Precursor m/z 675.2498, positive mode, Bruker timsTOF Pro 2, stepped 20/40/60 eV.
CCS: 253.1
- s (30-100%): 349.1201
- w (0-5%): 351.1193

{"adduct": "[2M+Na]+", "formula": "C15H22N2O4S"}
